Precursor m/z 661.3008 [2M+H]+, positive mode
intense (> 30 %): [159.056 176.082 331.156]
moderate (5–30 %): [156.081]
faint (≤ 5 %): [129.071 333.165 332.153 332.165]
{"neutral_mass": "330.1481", "formula": "C20H18N4O", "precursor_ion": "C40H37N8O2+", "groups": "amide, nitrile, benzene ring, pyrazole", "smiles": "Cn1nc(C(=O)NC2(c3ccc(C#N)cc3)CCC2)c2ccccc21", "instrument": "Bruker timsTOF Pro 2", "collision_energy": "20/40/60 eV combined", "ccs": "247.6"}
